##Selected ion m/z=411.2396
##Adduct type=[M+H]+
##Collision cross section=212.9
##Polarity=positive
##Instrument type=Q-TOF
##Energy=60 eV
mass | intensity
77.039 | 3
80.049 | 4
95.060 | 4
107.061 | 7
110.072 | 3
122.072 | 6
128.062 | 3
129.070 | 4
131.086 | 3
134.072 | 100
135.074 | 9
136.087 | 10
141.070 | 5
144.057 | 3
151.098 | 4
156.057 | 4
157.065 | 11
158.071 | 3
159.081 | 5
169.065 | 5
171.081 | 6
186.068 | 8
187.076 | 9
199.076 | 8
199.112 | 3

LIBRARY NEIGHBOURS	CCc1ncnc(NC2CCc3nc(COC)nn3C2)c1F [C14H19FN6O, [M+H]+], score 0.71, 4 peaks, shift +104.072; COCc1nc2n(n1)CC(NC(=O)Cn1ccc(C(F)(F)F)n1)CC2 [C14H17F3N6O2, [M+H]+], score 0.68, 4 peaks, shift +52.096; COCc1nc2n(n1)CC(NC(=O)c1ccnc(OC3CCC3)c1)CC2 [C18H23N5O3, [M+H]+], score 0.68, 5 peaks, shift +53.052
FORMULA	C23H30N4O3
SMILES	COCc1nc2n(n1)CC(NC(=O)C1CC13CCOc1ccc(C(C)C)cc13)CC2
